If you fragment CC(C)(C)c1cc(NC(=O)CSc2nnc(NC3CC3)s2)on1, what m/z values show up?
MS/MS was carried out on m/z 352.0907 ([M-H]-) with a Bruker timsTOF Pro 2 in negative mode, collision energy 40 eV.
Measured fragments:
81.045 94 C4H5N2-
82.016 224
89.949 145
110.061 32 C6H8NO-
124.077 322 C7H10NO-
126.997 50 C4H3N2OS-
139.088 882 C7H11N2O-
140.027 76
143.981 999 C4H4N2S2-
169.984 46 C5H4N3S2-
170.992 61
194.092 38
211.054 60 C9H11N2O2S-
213.069 164 C9H13N2O2S-
213.073 31
278.109 23
